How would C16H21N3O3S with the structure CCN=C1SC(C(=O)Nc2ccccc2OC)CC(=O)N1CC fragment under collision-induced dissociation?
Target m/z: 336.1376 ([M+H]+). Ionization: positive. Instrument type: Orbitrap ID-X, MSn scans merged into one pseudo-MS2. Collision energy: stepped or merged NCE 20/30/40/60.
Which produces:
5-30% at m/z 46.0651 [C2H8N+], 59.9902 [CH2NS+], 126.0548 [C6H8NO2+].
above 30% of base peak at m/z 55.0178 [C3H3O+], 58.9949 [C2H3S+], 133.0793 [C5H13N2S+], 157.0430 [C6H9N2OS+], 185.0379 [C7H9N2O2S+], 185.0743 [C8H13N2OS+], 204.0656 [C11H10NO3+], 213.0693 [C9H13N2O2S+], 336.1375 [C16H22N3O3S+].
